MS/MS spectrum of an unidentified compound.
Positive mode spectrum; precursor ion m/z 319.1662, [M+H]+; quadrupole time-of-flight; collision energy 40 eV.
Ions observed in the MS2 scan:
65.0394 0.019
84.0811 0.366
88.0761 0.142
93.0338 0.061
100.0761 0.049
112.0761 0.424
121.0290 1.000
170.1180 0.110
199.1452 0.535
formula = C17H22N2O4
smiles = O=C(c1ccccc1O)N1CCCC(C(=O)N2CCOCC2)C1
